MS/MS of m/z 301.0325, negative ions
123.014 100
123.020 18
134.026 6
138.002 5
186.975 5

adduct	[M-H]-
formula	C11H14N2O4S2
precursor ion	C11H13N2O4S2-
rdbe	6
name	2-{[5-(pyrrolidine-1-sulfonyl)pyridin-2-yl]sulfanyl}acetic acid
smiles	O=C(O)CSc1ccc(S(=O)(=O)N2CCCC2)cn1
instrument	Bruker timsTOF Pro 2
collision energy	40 eV
ccs	165.2
